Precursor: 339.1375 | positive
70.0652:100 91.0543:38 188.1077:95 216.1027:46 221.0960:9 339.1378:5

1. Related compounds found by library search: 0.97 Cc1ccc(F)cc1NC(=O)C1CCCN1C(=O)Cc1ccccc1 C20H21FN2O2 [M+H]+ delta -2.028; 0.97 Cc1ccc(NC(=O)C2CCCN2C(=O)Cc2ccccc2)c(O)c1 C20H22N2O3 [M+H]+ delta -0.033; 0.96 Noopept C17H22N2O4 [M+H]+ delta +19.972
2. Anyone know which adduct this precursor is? [M+H]+
3. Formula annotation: C16H22N2O4S
4. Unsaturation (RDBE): 7
5. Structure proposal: CS(=O)(=O)CCNC(=O)C1CCCN1C(=O)Cc1ccccc1
6. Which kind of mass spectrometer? Bruker timsTOF Pro 2
7. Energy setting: 20/40/60 eV combined
8. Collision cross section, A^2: 175.4
